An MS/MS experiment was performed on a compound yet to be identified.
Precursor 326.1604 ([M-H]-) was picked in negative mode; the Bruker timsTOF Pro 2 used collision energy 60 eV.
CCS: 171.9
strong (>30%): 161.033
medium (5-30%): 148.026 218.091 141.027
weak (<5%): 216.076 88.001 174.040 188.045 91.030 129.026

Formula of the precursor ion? C15H19F3N5-
Top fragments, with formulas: 218.091 C9H11F3N3-, 161.033 C6H4F3N2-, 148.026 C5H3F3N2-
What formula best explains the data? C15H20F3N5
Ring/double-bond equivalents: 7
Top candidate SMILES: CCn1cc(CN2CCCC(c3ncc(C(F)(F)F)[nH]3)C2)cn1
